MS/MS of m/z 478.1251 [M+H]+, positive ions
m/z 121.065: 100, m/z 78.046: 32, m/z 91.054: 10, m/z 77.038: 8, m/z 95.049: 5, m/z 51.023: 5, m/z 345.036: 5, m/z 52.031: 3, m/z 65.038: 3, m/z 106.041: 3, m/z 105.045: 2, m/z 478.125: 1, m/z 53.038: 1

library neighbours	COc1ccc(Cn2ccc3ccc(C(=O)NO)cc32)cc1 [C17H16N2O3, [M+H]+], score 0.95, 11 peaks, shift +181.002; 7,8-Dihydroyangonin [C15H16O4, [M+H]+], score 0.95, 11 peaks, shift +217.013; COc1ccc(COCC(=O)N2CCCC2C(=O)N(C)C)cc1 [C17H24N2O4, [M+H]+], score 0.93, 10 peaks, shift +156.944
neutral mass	477.1181
formula	C25H23N3O3S2
diagnostic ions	121.065 = methoxybenzyl; 91.054 = benzyl/tropylium; 77.038 = phenyl
groups	amide; methoxy; thioether; benzene ring; thiophene; pyrimidine
smiles	COc1ccc(Cn2c(SCC(=O)N3CCCc4ccccc43)nc3ccsc3c2=O)cc1
instrument	Orbitrap ID-X, MSn scans merged into one pseudo-MS2
collision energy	NCE 15/20/40/60 merged
